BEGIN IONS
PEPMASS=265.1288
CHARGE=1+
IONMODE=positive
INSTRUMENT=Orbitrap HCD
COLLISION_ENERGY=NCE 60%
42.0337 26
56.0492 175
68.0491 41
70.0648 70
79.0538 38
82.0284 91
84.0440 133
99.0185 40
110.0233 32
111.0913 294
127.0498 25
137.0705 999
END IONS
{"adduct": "[M+H]+", "candidate_formulas": "C12H24O2S2 (-0.9 ppm), C10H18F2N4S (-1.9 ppm), C12H16N4O3 (-2.7 ppm); 7 CHNOPSFCl formulas within 5 ppm", "formula": "C12H16N4O3", "fragments": "137.0705 C7H9N2O+; 111.0913 C6H11N2+; 56.0492 C3H6N+", "rdbe": "7", "groups": "amide; imide; pyrazole", "smiles": "Cc1nn(C)c(C)c1C(=O)NC1CCC(=O)NC1=O"}
